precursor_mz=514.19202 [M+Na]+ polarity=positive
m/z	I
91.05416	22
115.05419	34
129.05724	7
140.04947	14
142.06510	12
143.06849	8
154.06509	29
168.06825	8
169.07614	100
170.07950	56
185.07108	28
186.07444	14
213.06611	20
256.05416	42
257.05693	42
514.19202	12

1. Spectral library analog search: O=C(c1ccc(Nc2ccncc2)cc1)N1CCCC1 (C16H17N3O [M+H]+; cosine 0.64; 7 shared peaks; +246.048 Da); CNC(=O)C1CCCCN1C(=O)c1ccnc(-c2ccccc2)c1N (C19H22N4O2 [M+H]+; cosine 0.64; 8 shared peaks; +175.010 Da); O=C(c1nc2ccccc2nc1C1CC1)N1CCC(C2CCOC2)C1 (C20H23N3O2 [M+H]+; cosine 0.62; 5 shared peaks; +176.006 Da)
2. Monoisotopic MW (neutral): 491.2016
3. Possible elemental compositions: C22H35ClFN3O4S (+1.5 ppm), C22H29N5O8 (+2.4 ppm), C28H30FN3O2S (-3.0 ppm), C22H29F4N3O5 (-3.1 ppm), C25H34ClN3O3S (+3.8 ppm); 127 CHNOPSFCl formulas within 5 ppm
4. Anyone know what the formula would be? C22H29N5O8
5. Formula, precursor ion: C22H29N5NaO8+
6. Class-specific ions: 91.05416 = benzyl/tropylium
7. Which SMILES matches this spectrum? CCOC(=O)C=CC(=O)N(CC(N)=O)NC(=O)C(C)NC(=O)C(C)NC(=O)OCc1ccccc1
8. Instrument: Orbitrap ID-X, MSn scans merged into one pseudo-MS2
9. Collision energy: stepped or merged NCE 20/40/45/60
